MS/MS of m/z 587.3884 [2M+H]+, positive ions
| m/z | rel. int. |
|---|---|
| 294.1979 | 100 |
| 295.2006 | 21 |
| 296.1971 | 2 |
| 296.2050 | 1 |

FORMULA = C16H24FN3O
INSTRUMENT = Bruker timsTOF Pro 2
COLLISION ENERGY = 40 eV
CCS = 253.8
